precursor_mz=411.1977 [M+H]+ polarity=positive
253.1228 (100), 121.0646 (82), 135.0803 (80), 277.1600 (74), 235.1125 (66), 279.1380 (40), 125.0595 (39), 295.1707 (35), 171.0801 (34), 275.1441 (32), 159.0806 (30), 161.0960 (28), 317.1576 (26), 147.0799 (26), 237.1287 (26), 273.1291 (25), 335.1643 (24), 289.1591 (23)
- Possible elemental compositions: C22H28F2O5 (-0.1 ppm), C16H21F3N10 (+0.4 ppm), C14H30ClF3N4O4 (-0.8 ppm), C17H34N2O5S2 (-1.2 ppm), C22H32Cl2N2O (+3.1 ppm); 52 CHNOPSFCl formulas within 5 ppm
- State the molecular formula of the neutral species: C22H28F2O5
- SMILES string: C1(O)CC2(C)C(CC(C)C2(O)C(=O)CO)C2CC(F)C3=CC(=O)C=CC3(C)C12F
- Instrument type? Orbitrap ID-X
- Collision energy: NCE 20
